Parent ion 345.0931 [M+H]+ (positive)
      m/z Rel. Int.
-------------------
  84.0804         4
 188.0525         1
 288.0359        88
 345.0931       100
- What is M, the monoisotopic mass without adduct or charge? 344.0862
- Best-fit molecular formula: C17H17ClN4S
- Please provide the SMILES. c1(-c2ccccc2Cl)csc2ncnc(N3CCN(C)CC3)c12
- Instrument: Orbitrap ID-X
- CE: NCE 20
